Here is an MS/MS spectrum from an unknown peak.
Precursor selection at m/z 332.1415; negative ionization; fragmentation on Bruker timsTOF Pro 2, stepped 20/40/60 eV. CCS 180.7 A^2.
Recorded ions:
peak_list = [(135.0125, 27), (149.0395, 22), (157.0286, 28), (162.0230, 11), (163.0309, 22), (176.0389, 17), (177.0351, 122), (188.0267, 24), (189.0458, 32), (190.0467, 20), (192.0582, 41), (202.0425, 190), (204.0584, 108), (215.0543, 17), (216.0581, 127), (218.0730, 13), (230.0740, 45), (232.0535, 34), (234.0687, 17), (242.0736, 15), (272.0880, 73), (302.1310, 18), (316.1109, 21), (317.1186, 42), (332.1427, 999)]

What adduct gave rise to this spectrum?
[M-H]-
What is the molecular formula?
C17H20FN3O3
Please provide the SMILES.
COc1ccc2c(NC3CCOC4(CCOC4)C3)ncnc2c1F
